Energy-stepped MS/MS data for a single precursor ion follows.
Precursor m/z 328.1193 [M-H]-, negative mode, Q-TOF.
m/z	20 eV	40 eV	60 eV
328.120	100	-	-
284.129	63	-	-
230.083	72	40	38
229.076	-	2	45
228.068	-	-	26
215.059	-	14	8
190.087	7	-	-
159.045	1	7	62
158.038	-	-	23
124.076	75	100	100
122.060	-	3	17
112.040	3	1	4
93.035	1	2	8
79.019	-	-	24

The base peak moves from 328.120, C18H18NO5-, at the lowest energy to 124.076, C7H10NO-, at the highest.
1. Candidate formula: C18H19NO5
2. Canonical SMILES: Cc1oc(CN(C)C(=O)Cc2ccc3c(c2)CCO3)cc1C(=O)O
3. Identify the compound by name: 5-{[2-(2,3-dihydro-1-benzofuran-5-yl)-N-methylacetamido]methyl}-2-methylfuran-3-carboxylic acid
